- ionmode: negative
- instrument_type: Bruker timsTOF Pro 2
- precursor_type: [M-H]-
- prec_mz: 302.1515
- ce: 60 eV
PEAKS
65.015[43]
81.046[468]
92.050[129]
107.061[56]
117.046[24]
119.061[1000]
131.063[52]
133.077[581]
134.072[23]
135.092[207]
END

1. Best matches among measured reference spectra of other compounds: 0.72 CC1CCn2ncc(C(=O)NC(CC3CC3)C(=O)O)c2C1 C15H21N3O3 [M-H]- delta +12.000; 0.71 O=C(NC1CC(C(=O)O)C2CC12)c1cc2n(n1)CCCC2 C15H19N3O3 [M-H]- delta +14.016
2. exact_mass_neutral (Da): 303.1583
3. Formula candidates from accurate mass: C9H21N9OS (-0.7 ppm), C16H21N3O3 (+1.6 ppm), C10H22N7O2P (+5.0 ppm), C9H18FN9O2 (+6.7 ppm); 20 CHNOPSFCl formulas within 10 ppm
4. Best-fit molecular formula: C16H21N3O3
5. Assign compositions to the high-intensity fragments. 133.077 C8H9N2-; 119.061 C7H7N2-; 81.046 C4H5N2-
6. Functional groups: carboxylic acid; amide; pyrazole
7. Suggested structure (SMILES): CC1CCCc2cc(C(=O)NC3CC(C(=O)O)C4CC34)nn21
